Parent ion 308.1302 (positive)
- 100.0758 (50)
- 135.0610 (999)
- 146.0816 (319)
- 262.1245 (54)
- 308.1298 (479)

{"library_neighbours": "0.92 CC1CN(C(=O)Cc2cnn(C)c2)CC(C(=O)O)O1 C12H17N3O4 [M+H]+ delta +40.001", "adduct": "[M+H]+", "formula": "C16H18FNO4", "diagnostic_ions": "100.0758 = methylene-morpholinium", "smiles": "C1C(C(=O)O)OC(C)CN1C(=O)C1CCc2cc(F)ccc21", "instrument": "Bruker timsTOF Pro 2", "collision_energy": "20 eV", "ccs": "170.6"}
